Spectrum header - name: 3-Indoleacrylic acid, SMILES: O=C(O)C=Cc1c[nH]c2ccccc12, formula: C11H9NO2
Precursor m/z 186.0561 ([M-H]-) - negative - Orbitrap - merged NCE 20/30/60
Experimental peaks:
**S, 30-100%** 142.066 [C10H8N-] 186.055 [C11H8NO2-]
**M, 5-30%** 116.050 [C8H6N-]
**W, 0-5%** 140.050 [C10H6N-]
